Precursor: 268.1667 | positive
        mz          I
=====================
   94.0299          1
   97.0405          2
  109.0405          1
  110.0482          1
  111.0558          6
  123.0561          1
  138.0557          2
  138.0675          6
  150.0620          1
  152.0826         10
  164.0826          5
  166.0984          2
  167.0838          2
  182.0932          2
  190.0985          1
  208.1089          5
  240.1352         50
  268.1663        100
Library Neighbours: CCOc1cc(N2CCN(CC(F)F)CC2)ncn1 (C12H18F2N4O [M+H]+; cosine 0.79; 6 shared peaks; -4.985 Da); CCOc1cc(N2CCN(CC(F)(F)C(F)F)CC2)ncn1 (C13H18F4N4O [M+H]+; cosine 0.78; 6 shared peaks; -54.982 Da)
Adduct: [M+H]+
Neutral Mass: 267.1583
Formula: C13H21N3O3
Fragments: 240.1352 C11H18N3O3+; 208.1089 C10H14N3O2+; 164.0826 C8H10N3O+; 152.0826 C7H10N3O+; 138.0675 C6H8N3O+; 111.0558 C5H7N2O+
Smiles: CCOc1cc(N2CCOC(COC)C2)nc(C)n1
Instrument: Bruker timsTOF Pro 2
Collision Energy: 20/40/60 eV combined
